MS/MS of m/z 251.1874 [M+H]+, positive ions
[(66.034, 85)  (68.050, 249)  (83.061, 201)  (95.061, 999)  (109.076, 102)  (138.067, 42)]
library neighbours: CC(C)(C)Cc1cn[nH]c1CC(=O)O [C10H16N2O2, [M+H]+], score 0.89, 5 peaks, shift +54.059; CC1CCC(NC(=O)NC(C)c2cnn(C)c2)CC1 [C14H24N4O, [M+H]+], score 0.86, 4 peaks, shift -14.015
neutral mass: 250.1794
formula: C13H22N4O
fragments: 109.076 C6H9N2+, 95.061 C5H7N2+, 83.061 C4H7N2+, 68.050 C4H6N+, 66.034 C4H4N+
smiles: CCCCn1cc(CNC(=O)NC2CC2)c(C)n1
name: 1-[(1-butyl-3-methyl-1H-pyrazol-4-yl)methyl]-3-cyclopropylurea
instrument: Bruker timsTOF Pro 2
collision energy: 60 eV
ccs: 165.3
